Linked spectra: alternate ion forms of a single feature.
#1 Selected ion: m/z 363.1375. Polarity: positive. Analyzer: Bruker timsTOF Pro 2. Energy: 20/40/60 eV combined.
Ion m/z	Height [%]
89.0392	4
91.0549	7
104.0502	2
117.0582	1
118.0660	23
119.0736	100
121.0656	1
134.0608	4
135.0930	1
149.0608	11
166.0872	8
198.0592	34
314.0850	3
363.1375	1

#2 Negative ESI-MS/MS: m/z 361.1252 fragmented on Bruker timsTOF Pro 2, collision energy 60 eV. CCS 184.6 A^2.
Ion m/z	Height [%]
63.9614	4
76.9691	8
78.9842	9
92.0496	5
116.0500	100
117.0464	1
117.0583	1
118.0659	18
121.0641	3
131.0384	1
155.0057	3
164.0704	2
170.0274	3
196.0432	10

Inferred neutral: 362.1302 from 363.1375 as [M+H]+, 362.1325 from 361.1252 as [M-H]-
Question: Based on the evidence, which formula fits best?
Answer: C18H22N2O4S
Question: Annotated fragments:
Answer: from the [M-H]- precursor, 196.0432 C9H10NO2S-; 118.0659 C8H8N-; 116.0500 C8H6N-; 78.9842 CH3O2S-; 76.9691 CHO2S-
Question: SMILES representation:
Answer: COCc1cccc(C(=O)NC(C)c2ccccc2NS(C)(=O)=O)c1
